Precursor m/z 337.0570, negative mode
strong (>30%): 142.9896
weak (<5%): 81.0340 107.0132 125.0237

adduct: [M-H]-
neutral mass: 338.0645
formula: C13H14ClF3N2O3
fragments: 107.0132 C6H3O2-
rdbe: 6
smiles: CCC(C)NC(=O)NC1(C(F)(F)F)Oc2ccc(Cl)cc2O1
instrument: Orbitrap ID-X
collision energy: 60% (normalized)
